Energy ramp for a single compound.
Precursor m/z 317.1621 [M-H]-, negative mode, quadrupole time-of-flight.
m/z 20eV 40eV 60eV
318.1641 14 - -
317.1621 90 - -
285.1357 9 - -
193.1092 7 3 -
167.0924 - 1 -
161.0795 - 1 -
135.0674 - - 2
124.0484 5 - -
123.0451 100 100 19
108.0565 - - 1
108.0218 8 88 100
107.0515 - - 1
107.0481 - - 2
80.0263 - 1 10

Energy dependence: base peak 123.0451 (C7H7O2-) at low CE -> 108.0218 (C4H2N3O-) at high CE.
Q: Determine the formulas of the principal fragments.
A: 123.0451 C7H7O2-; 108.0218 C4H2N3O-; 80.0263 C3H2N3-
Q: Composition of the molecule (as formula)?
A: C16H22N4O3
Q: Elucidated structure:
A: COc1cccc(OCCN2CC(OC)C(c3c[nH]nn3)C2)c1
Q: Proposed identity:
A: 4-[(3S,4S)-4-methoxy-1-[2-(3-methoxyphenoxy)ethyl]pyrrolidin-3-yl]-1H-1,2,3-triazole
